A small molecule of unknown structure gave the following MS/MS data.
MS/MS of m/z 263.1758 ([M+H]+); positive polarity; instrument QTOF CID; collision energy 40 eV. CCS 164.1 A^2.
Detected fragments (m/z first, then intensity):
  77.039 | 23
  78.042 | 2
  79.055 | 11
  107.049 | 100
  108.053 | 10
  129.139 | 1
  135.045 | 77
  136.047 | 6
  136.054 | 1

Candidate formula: C15H22N2O2. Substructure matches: amide; phenol; tertiary amine; benzene ring; piperazine. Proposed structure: Cc1ccc(O)cc1C(=O)N1CC(C)N(C)CC1C.
